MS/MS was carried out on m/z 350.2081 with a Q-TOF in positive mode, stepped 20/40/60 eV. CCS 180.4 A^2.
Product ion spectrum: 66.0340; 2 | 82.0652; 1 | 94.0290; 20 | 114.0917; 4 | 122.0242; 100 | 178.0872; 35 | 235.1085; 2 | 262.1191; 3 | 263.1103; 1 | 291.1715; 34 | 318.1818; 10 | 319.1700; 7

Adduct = [M+H]+
Formula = C18H27N3O4
Smiles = CNC(=O)C1(COC)CCCN1C(=O)c1cccnc1OCC(C)C
Name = 2-(methoxymethyl)-N-methyl-1-[2-(2-methylpropoxy)pyridine-3-carbonyl]pyrrolidine-2-carboxamide
